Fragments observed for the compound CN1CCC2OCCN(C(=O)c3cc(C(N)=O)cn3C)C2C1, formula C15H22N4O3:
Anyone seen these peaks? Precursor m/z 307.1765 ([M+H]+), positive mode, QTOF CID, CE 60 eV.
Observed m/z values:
mz,intensity
151.0511,100
137.0720,40
108.0458,35
133.0407,32
123.0561,29
106.0294,28
80.0496,25
78.0338,16
120.0082,13
105.0456,13
95.0608,11
96.0810,10
95.0130,10
94.0293,9
110.0243,6
96.0450,5
94.0667,5
81.0574,5
108.0318,5
122.0235,5
